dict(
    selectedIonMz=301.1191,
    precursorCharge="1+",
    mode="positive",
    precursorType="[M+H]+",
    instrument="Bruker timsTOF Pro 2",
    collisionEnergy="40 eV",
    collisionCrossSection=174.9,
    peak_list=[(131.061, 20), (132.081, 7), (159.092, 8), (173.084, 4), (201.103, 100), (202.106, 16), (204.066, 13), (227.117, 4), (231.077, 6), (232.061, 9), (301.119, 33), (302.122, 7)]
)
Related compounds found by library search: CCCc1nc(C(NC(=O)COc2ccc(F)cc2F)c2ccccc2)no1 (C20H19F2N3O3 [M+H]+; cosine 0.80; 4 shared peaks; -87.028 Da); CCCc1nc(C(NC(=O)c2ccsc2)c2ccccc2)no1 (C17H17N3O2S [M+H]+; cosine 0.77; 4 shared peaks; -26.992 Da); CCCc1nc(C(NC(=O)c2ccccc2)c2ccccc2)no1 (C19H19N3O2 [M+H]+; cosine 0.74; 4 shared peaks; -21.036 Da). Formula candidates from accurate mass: C16H16N2O4 (+2.7 ppm), C14H18F2N2OS (+3.4 ppm), C13H20ClF3O2 (+4.8 ppm), C8H20N4O6S (+4.9 ppm), C7H15F3N8S (+8.6 ppm); 41 CHNOPSFCl formulas within 10 ppm. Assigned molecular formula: C16H16N2O4. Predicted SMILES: n1c(-c2cccc(N3CC(C(=O)O)CC3=O)c2)oc(C)c1C.
